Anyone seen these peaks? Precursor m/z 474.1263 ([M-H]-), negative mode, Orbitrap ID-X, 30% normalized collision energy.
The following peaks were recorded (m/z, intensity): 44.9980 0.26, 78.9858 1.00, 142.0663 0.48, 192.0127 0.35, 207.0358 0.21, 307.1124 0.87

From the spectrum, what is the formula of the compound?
C23H26ClN3O4S
Structure, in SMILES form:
CCN(CC)C(=O)Cn1cc(S(=O)(=O)CC(=O)NCc2ccccc2Cl)c2ccccc21
